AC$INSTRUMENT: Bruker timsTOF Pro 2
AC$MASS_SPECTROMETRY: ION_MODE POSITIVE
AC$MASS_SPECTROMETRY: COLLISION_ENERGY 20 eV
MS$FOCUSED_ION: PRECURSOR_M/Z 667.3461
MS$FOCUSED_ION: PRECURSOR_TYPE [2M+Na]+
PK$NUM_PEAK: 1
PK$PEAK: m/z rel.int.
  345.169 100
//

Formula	C19H22N4O
